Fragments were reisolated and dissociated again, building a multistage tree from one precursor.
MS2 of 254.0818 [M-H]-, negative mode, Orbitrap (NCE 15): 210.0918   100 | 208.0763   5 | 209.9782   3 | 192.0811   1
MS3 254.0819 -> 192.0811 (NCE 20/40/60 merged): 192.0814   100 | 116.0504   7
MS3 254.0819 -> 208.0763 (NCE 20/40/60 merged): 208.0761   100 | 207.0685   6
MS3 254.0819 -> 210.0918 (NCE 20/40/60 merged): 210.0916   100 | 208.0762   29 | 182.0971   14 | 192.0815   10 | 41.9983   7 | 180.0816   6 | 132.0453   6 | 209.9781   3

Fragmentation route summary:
C15H12NO3- -(CH2O3)-> C14H10N-
C15H12NO3- -(CH2O2)-> C14H10NO-
C15H12NO3- -(CO2)-> C14H12NO-
Give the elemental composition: C15H13NO3
State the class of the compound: Benzenoids > Benzene and substituted derivatives > Benzophenones
Proposed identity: Amfenac
Assigned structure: c1(C(=O)c2ccccc2)cccc(CC(=O)O)c1N
